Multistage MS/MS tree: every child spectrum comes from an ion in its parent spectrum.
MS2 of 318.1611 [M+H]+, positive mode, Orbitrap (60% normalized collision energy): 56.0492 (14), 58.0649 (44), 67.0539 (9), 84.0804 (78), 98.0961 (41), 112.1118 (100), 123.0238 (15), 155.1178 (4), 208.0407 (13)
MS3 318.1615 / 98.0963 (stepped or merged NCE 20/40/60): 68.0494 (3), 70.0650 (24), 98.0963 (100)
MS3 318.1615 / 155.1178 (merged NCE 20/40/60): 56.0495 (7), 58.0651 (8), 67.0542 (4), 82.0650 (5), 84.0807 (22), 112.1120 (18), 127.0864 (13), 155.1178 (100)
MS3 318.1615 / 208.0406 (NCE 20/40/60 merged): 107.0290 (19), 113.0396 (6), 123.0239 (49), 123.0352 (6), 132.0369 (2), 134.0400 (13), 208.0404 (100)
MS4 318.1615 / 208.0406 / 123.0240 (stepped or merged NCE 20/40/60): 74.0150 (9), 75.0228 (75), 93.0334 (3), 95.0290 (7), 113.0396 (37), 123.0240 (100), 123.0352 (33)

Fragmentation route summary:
C17H21FN3O2+, minus C11H9FN2O2 gives C6H12N+
C17H21FN3O2+, minus C9H6FNO gives C8H15N2O+
C17H21FN3O2+, minus C4H15FN2 gives C13H6NO2+
{"formula": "C17H20FN3O2", "smiles": "CCN1CCCC1CNC(=O)c1cc(-c2ccccc2F)on1"}
